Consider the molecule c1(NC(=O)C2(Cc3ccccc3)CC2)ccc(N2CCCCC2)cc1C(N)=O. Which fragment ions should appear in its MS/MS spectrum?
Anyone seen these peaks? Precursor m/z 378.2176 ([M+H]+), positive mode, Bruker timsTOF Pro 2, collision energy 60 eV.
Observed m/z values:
#m/z  I(rel)  ion
91.055  100  C7H7+
103.055  12  C8H7+
104.050  19  C7H6N+
115.055  13  C9H7+
116.063  21  C9H8+
117.068  11
129.070  23  C10H9+
131.086  57  C10H11+
146.072  29  C8H8N3+
159.080  11  C11H11O+
160.113  21  C11H14N+
Ion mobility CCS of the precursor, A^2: 202.8
